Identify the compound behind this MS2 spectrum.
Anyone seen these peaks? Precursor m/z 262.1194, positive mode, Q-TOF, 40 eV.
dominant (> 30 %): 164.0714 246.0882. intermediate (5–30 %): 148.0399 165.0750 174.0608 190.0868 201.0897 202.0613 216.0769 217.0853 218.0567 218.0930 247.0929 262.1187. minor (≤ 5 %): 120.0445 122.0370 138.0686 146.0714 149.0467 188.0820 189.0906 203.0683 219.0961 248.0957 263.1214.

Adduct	[M+H]+
Formula	C13H15N3O3
Smiles	COc1ccc(-c2nnc3n2CCOC3)cc1OC
